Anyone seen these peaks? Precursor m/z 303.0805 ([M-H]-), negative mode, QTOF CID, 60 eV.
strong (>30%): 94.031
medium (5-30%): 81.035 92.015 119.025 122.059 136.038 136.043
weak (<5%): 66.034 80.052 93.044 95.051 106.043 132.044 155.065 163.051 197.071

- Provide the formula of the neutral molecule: C15H16N2O3S
- Any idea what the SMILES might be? Cc1ccc(C2CSCCN2C(=O)c2cccnc2O)o1
- Compound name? 3-[3-(5-methylfuran-2-yl)thiomorpholine-4-carbonyl]pyridin-2-ol
